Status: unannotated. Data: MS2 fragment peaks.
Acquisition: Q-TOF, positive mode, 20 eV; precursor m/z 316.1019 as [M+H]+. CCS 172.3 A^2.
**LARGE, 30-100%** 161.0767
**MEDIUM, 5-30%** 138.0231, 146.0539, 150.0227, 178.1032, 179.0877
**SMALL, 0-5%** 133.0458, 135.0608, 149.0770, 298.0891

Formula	C14H18FNO4S
Smiles	S(C)(=O)(=O)CC(=O)NCC1CCOC1c1ccc(F)cc1
